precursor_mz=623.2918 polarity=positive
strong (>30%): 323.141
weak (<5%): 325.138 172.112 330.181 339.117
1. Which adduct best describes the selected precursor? [2M+Na]+
2. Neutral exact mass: 300.1508
3. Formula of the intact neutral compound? C14H24N2O3S
4. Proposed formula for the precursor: C28H48N4NaO6S2+
5. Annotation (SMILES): C(=O)(CC1CC2CCC1C2)N1CCCC1CS(N)(=O)=O
6. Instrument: Bruker timsTOF Pro 2
7. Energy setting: 40 eV
8. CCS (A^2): 242.9
